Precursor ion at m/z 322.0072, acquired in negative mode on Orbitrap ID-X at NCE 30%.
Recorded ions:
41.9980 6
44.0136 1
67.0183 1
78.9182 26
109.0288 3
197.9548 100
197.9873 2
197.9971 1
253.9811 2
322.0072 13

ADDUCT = [M-H]-
FORMULA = C14H14BrNO3
SMILES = O=C(NCCC(O)c1ccoc1)c1cccc(Br)c1
